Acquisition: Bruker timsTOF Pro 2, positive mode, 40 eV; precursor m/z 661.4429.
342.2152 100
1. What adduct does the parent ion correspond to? [2M+Na]+
2. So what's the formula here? C18H29N3O2
3. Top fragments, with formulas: 342.2152 C18H29N3NaO2+
